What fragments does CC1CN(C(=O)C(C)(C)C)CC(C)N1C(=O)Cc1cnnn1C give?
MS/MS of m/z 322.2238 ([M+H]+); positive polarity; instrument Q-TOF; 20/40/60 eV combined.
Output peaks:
# Big peaks
294.218 322.224 182.154
# Mid-size peaks
98.097 124.050 238.167
CCS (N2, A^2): 175.0
